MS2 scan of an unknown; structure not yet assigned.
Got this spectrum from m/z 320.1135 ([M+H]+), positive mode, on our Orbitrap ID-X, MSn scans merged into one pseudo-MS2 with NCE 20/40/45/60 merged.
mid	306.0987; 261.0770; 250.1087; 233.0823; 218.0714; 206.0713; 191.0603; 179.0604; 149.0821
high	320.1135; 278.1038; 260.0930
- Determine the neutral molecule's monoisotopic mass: 319.1069
- Parent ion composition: C17H14N5O2+
- Peak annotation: 306.0987 C16H12N5O2+, 278.1038 C15H12N5O+, 261.0770 C15H9N4O+, 260.0930 C15H10N5+, 179.0604 C12H7N2+
- State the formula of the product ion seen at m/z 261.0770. C15H9N4O+
- Name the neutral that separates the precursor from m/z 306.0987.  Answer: CH2
- Which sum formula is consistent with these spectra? C17H13N5O2
- Degrees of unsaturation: 14
- Functional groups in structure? ester, methoxy, benzene ring, pyridine, indole, pyrimidine
- SMILES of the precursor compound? COC(=O)c1cc2c([nH]c3ccccc32)c(-c2ccnc(N)n2)n1
